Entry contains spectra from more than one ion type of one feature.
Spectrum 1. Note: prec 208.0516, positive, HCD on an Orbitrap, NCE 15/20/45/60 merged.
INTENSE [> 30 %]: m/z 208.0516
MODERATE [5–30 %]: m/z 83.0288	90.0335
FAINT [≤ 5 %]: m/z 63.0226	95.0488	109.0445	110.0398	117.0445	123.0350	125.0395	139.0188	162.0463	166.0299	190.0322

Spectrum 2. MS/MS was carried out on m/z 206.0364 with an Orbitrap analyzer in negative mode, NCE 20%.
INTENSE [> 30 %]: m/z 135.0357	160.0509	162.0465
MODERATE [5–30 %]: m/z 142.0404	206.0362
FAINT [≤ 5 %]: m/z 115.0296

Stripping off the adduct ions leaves 207.0443 from 208.0516 as [M+H]+, 207.0437 from 206.0364 as [M-H]-.
- Anyone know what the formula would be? C9H6FN3O2
- Give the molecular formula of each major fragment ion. from the [M+H]+ precursor, 125.0395 C7H6FO+
- Structure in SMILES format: O=C(O)c1ccc(-n2cncn2)c(F)c1
- What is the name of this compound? 3-fluoro-4-(1H-1,2,4-triazol-1-yl)benzoic acid
